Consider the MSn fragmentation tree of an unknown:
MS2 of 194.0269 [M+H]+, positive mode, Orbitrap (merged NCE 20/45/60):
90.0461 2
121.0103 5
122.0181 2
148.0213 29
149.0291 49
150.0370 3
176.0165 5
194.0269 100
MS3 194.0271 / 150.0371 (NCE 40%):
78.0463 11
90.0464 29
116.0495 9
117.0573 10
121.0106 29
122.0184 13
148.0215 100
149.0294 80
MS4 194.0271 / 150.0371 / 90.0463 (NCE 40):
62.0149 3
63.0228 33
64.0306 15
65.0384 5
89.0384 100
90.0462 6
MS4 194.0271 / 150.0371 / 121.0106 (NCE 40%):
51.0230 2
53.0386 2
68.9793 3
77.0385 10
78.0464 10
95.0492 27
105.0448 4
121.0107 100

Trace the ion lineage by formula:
C9H8NO2S+, minus CO2 gives C8H8NS+, minus CH3N gives C7H5S+
Empirical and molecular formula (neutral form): C9H7NO2S
Annotated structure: O=C(O)Cc1ccc2ncsc2c1
